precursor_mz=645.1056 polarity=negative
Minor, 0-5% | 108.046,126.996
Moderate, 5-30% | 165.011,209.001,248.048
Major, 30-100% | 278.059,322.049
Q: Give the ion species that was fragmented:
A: [2M-H]-
Q: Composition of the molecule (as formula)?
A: C15H14ClNO5
Q: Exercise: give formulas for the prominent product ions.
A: 322.049 C15H13ClNO5-; 278.059 C14H13ClNO3-; 248.048 C13H11ClNO2-; 165.011 C9H6ClO-; 126.996 C6H4ClO-
Q: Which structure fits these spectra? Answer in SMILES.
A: OC(=O)C1COCCN1C(=O)C1=Cc2cc(Cl)ccc2OC1
Q: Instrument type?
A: Bruker timsTOF Pro 2
Q: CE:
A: 20/40/60 eV combined
Q: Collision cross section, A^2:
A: 229.5
